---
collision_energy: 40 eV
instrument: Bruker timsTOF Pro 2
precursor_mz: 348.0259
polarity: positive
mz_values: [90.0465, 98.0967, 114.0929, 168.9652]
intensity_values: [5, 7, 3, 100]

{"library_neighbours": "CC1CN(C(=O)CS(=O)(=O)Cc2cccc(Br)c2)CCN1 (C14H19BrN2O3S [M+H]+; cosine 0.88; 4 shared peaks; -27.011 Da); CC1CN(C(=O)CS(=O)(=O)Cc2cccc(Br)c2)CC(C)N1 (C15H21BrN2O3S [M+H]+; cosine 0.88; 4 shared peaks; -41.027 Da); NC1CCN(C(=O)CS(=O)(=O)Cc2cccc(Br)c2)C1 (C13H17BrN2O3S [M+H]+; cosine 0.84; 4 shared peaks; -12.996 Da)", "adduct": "[M+H]+", "neutral_mass": "347.0191", "formula": "C13H18BrNO3S", "precursor_ion": "C13H19BrNO3S+", "fragments": "168.9652 C7H6Br+, 114.0929 C6H12NO+, 98.0967 C6H12N+, 90.0465 C7H6+", "smiles": "O=S(=O)(Cc1ccc(Br)cc1)NC1CCCCC1O", "name": "1-(4-bromophenyl)-N-(2-hydroxycyclohexyl)methanesulfonamide"}
